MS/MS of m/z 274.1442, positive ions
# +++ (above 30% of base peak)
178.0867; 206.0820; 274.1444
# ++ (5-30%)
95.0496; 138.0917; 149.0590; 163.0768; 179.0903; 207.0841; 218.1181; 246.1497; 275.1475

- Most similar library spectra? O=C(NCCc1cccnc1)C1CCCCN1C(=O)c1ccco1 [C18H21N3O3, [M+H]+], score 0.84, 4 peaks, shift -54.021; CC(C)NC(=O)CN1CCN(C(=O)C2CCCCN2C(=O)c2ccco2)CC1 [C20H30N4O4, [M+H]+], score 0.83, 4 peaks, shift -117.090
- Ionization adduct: [M+H-H2O]+
- How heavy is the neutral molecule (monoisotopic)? 291.1471
- Which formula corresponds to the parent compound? C16H21NO4
- MS2 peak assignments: 246.1497 C15H20NO2+, 218.1181 C13H16NO2+, 206.0820 C11H12NO3+, 178.0867 C10H12NO2+, 163.0768 C10H11O2+, 149.0590 C9H9O2+, 138.0917 C8H12NO+, 95.0496 C6H7O+
- NEUTRAL_LOSSES: CO (carbon monoxide) to 246.1497
- Translate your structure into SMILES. COc1ccc2c(c1)OCCN(C(=O)C(C)(O)C1CC1)C2
- Instrument: Bruker timsTOF Pro 2
- Which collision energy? 20 eV
- CCS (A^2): 161.3
